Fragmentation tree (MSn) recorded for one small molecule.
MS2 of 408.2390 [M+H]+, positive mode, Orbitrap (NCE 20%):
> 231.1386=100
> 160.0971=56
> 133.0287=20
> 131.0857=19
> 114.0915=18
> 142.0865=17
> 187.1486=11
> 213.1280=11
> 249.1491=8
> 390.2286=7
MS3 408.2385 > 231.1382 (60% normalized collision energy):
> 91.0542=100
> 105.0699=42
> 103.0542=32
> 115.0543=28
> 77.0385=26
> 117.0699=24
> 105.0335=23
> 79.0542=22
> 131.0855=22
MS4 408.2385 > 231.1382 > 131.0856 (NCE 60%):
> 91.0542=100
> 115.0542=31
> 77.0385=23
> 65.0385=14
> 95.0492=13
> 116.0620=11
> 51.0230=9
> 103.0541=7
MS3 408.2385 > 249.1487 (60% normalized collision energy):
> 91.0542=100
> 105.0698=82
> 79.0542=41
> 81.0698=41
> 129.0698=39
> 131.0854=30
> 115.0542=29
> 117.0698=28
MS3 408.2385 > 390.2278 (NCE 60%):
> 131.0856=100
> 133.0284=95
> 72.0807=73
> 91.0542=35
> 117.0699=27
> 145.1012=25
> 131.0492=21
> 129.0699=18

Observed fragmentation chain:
C22H34NO6+ -(C7H15NO4)-> C15H19O2+ -(C5H8O2)-> C10H11+
C22H34NO6+ -(C7H13NO3)-> C15H21O3+
C22H34NO6+ -(H2O)-> C22H32NO5+
formula: C22H33NO6
class: Naphthofurans
np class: Terpenoids / Sesquiterpenoids / Drimane sesquiterpenoids
smiles: CC(=O)NC(C(=O)OC1CCC(C)(C)C2CC=C3C(=O)OCC3(O)C12C)C(C)C
name: Berkedrimane B
reported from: Penicillium solitum
